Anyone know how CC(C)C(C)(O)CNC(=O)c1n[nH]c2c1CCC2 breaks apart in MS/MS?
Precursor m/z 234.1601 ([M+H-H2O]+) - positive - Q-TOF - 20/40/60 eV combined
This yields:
```text
(77.040) 5
(135.056) 100 [C7H7N2O+]
(152.083) 13 [C7H10N3O+]
(164.082) 10 [C8H10N3O+]
(234.161) 7 [C13H20N3O+]
```
